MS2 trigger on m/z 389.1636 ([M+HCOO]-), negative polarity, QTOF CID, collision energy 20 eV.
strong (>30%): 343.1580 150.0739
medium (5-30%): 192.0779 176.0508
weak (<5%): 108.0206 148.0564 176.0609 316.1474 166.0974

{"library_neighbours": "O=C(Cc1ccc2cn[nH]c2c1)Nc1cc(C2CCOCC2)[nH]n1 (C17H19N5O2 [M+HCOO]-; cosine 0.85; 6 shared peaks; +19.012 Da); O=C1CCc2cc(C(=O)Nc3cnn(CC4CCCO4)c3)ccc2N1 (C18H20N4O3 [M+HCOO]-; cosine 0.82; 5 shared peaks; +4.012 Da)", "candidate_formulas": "C18H21FN4O2 (+1.6 ppm), C10H28N6O3S2 (-3.0 ppm), C21H28S2 (+6.3 ppm), C14H17FN10 (+9.4 ppm), C18H26F2O2S (+9.4 ppm); 55 CHNOPSFCl formulas within 10 ppm", "formula": "C18H21FN4O2", "smiles": "O=C(Nc1cnn(CC2CCCO2)c1)NC1CC1c1cccc(F)c1"}
